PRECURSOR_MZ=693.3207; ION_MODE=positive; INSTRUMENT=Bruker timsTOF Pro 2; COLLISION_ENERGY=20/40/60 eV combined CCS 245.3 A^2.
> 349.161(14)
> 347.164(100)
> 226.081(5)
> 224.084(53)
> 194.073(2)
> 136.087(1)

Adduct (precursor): [2M+H]+. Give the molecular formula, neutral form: C18H23ClN4O. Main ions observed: 347.164 C18H24ClN4O+, 224.084 C12H15ClNO+. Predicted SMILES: CC1COC(c2cccc(Cl)c2)CN1Cc1nnc2n1CCCC2. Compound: 2-(3-chlorophenyl)-5-methyl-4-({5H,6H,7H,8H-[1,2,4]triazolo[4,3-a]pyridin-3-yl}methyl)morpholine.
